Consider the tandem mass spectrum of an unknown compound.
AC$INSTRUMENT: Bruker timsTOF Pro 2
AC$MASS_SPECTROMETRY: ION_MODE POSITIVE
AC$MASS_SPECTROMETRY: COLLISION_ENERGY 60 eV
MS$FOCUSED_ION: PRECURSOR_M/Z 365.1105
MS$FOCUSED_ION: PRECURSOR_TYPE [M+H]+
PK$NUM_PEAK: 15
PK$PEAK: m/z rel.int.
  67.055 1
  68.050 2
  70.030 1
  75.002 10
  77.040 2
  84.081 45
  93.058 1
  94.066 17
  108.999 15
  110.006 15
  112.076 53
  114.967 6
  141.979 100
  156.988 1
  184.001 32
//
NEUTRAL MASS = 364.1028
PRECURSOR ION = C16H21N4O2S2+
FRAGMENTS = 184.001 C6H6N3S2+; 112.076 C6H10NO+; 94.066 C6H8N+; 84.081 C5H10N+
DIAGNOSTIC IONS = 84.081 = tetrahydropyridinium (piperidine type)
FORMULA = C16H20N4O2S2
RDBE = 9
GROUPS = amide; piperidine; thiophene
SMILES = CC(C)C(=O)N1CCC(C(=O)Nc2nc(-c3cccs3)ns2)CC1
